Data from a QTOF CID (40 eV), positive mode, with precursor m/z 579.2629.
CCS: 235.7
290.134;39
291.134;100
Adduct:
[2M+H]+
From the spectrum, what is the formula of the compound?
C12H15N7O2
